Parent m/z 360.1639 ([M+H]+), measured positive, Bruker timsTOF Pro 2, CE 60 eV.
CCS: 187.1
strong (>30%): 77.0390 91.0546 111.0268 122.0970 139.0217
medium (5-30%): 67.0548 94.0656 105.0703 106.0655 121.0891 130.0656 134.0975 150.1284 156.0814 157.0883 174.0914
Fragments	139.0217 C7H7OS+; 122.0970 C8H12N+; 111.0268 C6H7S+; 91.0546 C7H7+; 77.0390 C6H5+
Diagnostic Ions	91.0546 = benzyl/tropylium; 77.0390 = phenyl
Formula	C20H25NO3S
Groups	amide, benzene ring
Smiles	CCc1cccc(CC)c1NC(=O)CCS(=O)(=O)c1ccc(C)cc1
